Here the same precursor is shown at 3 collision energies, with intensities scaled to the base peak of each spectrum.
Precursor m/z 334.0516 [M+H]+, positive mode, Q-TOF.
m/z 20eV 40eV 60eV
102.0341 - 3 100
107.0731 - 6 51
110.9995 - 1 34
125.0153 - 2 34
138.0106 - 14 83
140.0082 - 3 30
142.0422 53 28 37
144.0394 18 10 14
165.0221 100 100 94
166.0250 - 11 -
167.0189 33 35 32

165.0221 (C8H6ClN2+) rules the low-energy spectrum, and 102.0341 (C7H4N+) rules the high-energy one.
1. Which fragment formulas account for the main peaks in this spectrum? 165.0221 C8H6ClN2+; 142.0422 C7H9ClN+; 138.0106 C7H5ClN+; 125.0153 C7H6Cl+; 110.9995 C6H4Cl+; 107.0731 C7H9N+; 102.0341 C7H4N+
2. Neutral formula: C16H13Cl2N3O
3. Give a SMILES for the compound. Cc1c(Cl)cccc1NC(=O)CNc1cccc(Cl)c1C#N
